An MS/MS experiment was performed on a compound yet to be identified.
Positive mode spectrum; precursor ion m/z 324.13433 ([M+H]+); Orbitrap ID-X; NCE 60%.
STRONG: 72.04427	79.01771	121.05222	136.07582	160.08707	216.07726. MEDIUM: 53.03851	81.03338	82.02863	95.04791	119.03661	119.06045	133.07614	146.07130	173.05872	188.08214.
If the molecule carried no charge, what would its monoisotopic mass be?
323.1270
State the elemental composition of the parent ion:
C18H18N3O3+
List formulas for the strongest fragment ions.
216.07726 C11H10N3O2+, 160.08707 C9H10N3+, 79.01771 C5H3O+
Peak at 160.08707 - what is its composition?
C9H10N3+
Suggest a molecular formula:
C18H17N3O3
RDB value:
12
Annotated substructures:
aniline nitrogen, nitrile, benzene ring, furan
Which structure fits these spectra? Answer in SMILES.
Cc1ccccc1OCc1ccc(-c2nc(C#N)c(N(C)C)o2)o1
